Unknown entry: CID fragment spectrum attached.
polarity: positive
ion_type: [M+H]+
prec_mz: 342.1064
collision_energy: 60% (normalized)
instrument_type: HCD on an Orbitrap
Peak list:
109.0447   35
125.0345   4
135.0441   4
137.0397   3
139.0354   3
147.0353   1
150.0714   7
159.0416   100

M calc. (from [M+H]+): 342.1064 - 1.0073 = 341.0991 Da
Taking C15H14F3N3O3 from the 40 candidates at 5 ppm (+1.2 ppm error, RDBE 9).
My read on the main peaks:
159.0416 C8H6F3+, loss of C7H9N3O3
150.0714 C9H9FN+, loss of C6H6F2N2O3
139.0354 C8H5F2+, loss of C7H10FN3O3
125.0345 C5H5N2O2+, loss of C10H10F3NO
109.0447 C7H6F+, loss of C8H9F2N3O3
Substructures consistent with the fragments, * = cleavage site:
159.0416 *Cc1ccccc1C(F)(F)F
125.0345 *Cn1cc(C(=O)O)cn1
Output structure CN(Cc1ccccc1C(F)(F)F)C(=O)Cn1cc(C(=O)O)cn1, formula C15H14F3N3O3.
